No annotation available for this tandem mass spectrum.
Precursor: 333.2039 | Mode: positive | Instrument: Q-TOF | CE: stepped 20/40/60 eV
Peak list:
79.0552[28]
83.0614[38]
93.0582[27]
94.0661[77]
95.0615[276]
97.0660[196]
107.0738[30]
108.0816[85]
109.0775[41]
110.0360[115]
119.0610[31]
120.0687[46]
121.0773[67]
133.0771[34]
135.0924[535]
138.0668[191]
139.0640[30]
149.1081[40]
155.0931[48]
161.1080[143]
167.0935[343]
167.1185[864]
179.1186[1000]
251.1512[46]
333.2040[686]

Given [M+H]+, one obtains M = 333.2039 - 1.0073 = 332.1966 Da.
Of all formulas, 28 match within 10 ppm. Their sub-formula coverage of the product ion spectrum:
C16H24N6O2 +1.7 ppm, 100%
C13H25FN6O3 -1.8 ppm, 94%
C14H29N4O3P -3.3 ppm, 94%
Highest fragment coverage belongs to C16H24N6O2, which deviates by +1.7 ppm and has RDBE 8.
With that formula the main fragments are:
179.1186 C10H15N2O+, loss of C6H10N4O
167.1185 C9H15N2O+, loss of C7H10N4O
167.0935 C7H11N4O+, loss of C9H14N2O
161.1080 C10H13N2+, loss of C6H12N4O2
138.0668 C6H8N3O+, loss of C10H17N3O
135.0924 C8H11N2+, loss of C8H14N4O2
110.0360 C4H4N3O+, loss of C12H21N3O
97.0660 C6H9O+, loss of C10H16N6O
95.0615 C5H7N2+, loss of C11H18N4O2
The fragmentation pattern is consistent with CCn1nnc(C)c1C(=O)NCC1CCCOC1c1cnn(C)c1, formula C16H24N6O2.
